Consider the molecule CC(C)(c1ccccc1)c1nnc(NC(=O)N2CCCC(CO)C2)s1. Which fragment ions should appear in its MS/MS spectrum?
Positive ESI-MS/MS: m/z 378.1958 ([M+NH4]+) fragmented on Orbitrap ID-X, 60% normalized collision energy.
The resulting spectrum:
moz 94.0650; rel 8; assignment C6H8N+
moz 121.0760; rel 100; assignment C7H9N2+
moz 163.1230; rel 15
